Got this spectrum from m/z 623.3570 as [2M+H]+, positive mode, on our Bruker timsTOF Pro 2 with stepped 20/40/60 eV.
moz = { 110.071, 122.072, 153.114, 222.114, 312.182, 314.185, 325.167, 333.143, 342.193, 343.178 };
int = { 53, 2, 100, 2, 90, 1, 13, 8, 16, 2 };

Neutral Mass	311.1746
Formula	C17H21N5O
Precursor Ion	C34H43N10O2+
Smiles	N(C)(Cc1nnc2n1CCC2)C(=O)NCC(=C)c1ccccc1
